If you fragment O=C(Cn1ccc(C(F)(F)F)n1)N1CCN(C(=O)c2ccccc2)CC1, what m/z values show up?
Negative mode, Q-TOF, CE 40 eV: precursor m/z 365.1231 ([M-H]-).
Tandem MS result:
strong (>30%): 120.0460 129.0271 175.0128
medium (5-30%): 149.0324 189.1019 189.1051 189.1078 218.0532
CCS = 189.9
